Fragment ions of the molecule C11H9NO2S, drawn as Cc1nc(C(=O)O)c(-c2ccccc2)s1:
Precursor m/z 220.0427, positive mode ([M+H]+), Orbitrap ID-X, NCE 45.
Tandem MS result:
Intense [above 30% of base peak]: m/z 133.0105
Moderate [5-30%]: m/z 58.9949 89.0385 151.0212 161.0054 174.0373 [C10H8NS+] 202.0321 [C11H8NOS+] 220.0427 [C11H10NO2S+]
